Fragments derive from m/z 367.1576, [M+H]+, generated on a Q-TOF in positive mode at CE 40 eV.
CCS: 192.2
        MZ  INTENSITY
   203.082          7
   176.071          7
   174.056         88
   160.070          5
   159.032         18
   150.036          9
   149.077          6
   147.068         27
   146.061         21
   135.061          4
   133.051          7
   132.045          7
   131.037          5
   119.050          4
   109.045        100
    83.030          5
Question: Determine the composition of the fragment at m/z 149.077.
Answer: C10H10F+
Question: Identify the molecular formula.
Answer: C20H19FN4O2
Question: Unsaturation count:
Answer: 13
Question: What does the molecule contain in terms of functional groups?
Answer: amide, methoxy, benzene ring, aryl fluoride
Question: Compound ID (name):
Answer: 4-[3-(2-fluorophenyl)-3-methylazetidine-1-carbonyl]-1-(3-methoxyphenyl)-1H-1,2,3-triazole
Question: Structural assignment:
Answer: COc1cccc(-n2cc(C(=O)N3CC(C)(c4ccccc4F)C3)nn2)c1
